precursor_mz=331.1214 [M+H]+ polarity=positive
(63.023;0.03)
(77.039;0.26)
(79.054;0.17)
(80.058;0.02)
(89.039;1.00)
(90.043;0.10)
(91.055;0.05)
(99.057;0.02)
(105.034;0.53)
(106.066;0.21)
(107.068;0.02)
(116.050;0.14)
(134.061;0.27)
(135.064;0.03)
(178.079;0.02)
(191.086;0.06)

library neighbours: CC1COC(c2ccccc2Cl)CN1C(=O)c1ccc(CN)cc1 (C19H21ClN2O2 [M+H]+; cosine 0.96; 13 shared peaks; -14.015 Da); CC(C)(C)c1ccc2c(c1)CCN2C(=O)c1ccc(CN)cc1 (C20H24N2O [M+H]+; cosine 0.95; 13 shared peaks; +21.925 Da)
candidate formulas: C18H19ClN2O2 (+1.9 ppm), C11H16ClFN8O (+6.5 ppm), C19H14N4O2 (+7.4 ppm); 65 CHNOPSFCl formulas within 10 ppm
formula: C18H19ClN2O2
fragments: 134.061 C8H8NO+; 116.050 C8H6N+; 106.066 C7H8N+; 105.034 C7H5O+; 91.055 C7H7+; 89.039 C7H5+; 79.054 C6H7+; 77.039 C6H5+
smiles: NCc1ccc(C(=O)N2CCOC(c3ccccc3Cl)C2)cc1
name: 1-{4-[2-(2-chlorophenyl)morpholine-4-carbonyl]phenyl}methanamine
instrument: Bruker timsTOF Pro 2
collision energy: 60 eV
ccs: 176.2
